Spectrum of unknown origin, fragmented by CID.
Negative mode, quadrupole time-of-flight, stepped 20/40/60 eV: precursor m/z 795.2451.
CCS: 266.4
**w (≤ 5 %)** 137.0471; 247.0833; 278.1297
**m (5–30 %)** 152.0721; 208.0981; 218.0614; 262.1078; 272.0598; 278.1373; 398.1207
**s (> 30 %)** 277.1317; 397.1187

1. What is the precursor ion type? [2M-H]-
2. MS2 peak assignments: 397.1187 C16H21N4O6S-; 272.0598 C11H14NO5S-; 208.0981 C11H14NO3-
3. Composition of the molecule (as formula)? C16H22N4O6S
4. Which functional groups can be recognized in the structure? amide, sulfone, methoxy, benzene ring
5. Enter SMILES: c1(OC)ccc(NC(=O)C(C)S(=O)(=O)c2nnc(O)n2CCC)cc1OC
